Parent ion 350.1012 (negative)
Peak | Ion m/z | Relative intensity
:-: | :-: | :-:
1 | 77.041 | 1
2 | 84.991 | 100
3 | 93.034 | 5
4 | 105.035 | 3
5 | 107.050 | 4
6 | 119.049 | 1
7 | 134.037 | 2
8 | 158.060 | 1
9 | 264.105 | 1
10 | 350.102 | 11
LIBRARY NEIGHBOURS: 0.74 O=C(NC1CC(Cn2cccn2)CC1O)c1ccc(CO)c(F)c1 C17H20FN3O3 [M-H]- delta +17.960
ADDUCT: [M-H]-
NEUTRAL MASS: 351.1082
FORMULA: C18H16F3NO3
GROUPS: amide; phenol; benzene ring; trifluoromethyl
SMILES: O=C(Cc1ccc(O)cc1)NC1(c2cccc(OC(F)(F)F)c2)CC1
INSTRUMENT: Bruker timsTOF Pro 2
COLLISION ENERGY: 40 eV
CCS: 185.7
